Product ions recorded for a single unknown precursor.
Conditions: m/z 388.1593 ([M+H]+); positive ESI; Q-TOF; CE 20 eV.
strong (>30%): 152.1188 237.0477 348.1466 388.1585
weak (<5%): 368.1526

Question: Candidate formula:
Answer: C19H19F2N5O2
Question: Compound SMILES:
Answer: O=C(c1c[nH]nc1-c1cccc(OC(F)F)c1)N1CCC(c2ccn[nH]2)CC1
